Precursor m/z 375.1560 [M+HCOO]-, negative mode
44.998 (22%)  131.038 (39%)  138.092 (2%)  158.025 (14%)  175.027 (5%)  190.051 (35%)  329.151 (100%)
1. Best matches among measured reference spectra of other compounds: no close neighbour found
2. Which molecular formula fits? C18H22N2O4
3. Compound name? methyl 5-[3-(piperidin-4-yl)propanamido]-1-benzofuran-2-carboxylate
4. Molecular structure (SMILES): COC(=O)c1cc2cc(NC(=O)CCC3CCNCC3)ccc2o1
5. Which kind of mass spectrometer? Orbitrap ID-X, MSn scans merged into one pseudo-MS2
6. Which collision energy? stepped or merged NCE 15/20/40/60
